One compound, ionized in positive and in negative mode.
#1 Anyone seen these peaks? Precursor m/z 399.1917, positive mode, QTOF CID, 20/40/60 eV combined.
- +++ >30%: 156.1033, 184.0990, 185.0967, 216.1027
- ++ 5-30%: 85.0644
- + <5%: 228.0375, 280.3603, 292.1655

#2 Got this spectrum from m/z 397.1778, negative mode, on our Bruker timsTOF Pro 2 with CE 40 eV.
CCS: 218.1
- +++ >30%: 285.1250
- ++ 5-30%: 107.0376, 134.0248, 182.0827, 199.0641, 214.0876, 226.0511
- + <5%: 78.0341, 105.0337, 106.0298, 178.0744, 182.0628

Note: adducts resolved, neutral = 398.1844 from 399.1917 as [M+H]+, 398.1851 from 397.1778 as [M-H]-.
{"formula": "C22H26N2O5", "fragments": "from the [M-H]- precursor, 285.1250 C16H17N2O3-, 226.0511 C13H8NO3-, 214.0876 C13H12NO2-, 199.0641 C12H9NO2-, 107.0376 C6H5NO-", "smiles": "COc1ccccc1Oc1ccc(NC(=O)C(C)NC(=O)C2CCOCC2)cc1"}
